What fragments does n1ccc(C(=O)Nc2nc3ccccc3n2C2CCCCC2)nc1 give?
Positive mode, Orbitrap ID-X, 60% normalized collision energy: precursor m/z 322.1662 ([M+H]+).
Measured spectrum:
peak_mz,Abundance,Ion
54.0338,2,
55.0540,24,C4H7+
79.0288,4,C4H3N2+
81.0445,49,C4H5N2+
83.0853,4,C6H11+
95.0602,4,
124.0869,3,
132.0556,3,C7H6N3+
149.0595,2,
160.0506,100,C8H6N3O+
161.0711,3,
240.0887,2,C12H10N5O+
